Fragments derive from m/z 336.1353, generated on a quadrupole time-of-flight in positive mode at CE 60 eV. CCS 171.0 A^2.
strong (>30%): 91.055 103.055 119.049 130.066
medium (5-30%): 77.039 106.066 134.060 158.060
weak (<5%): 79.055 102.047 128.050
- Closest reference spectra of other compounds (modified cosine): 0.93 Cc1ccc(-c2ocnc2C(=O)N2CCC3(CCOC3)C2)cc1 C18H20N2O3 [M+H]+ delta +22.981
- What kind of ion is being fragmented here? [M+H]+
- Monoisotopic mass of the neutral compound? 335.1270
- Possible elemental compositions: C12H22F4NO3P (+2.0 ppm), C19H17N3O3 (+3.1 ppm), C11H21N5O5S (+5.0 ppm); 59 CHNOPSFCl formulas within 10 ppm
- Neutral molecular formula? C19H17N3O3
- Major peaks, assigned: 130.066 C9H8N+; 119.049 C8H7O+; 91.055 C7H7+
- Top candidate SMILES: c1cc(C)ccc1-c1ocnc1C(=O)N(C)c1ccc(C(N)=O)cc1
